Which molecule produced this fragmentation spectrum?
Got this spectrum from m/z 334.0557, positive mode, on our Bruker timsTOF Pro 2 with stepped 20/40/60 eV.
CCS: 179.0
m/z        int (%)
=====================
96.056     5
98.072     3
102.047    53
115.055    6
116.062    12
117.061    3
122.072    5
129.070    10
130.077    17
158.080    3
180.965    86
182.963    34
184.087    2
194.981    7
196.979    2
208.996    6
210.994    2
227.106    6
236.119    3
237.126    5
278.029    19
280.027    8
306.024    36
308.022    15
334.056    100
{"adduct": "[M+H]+", "formula": "C15H16BrN3O", "smiles": "C1(C(=O)Nc2cnn(C)c2)(c2ccc(Br)cc2)CCC1", "name": "1-(4-bromophenyl)-N-(1-methyl-1H-pyrazol-4-yl)cyclobutane-1-carboxamide"}
